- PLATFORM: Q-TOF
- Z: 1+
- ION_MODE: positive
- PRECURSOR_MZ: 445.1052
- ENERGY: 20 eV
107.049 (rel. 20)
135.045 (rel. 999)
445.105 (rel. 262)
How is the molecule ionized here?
[M+H]+
How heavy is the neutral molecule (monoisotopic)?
444.0967
Molecular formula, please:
C19H19F3N2O5S
For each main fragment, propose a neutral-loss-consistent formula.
135.045 C8H7O2+
Which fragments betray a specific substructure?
135.045 = methylenedioxybenzyl or methoxybenzoyl
Inferred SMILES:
COc1cccc(C(=O)N2CCN(S(=O)(=O)c3ccc(OC(F)(F)F)cc3)CC2)c1
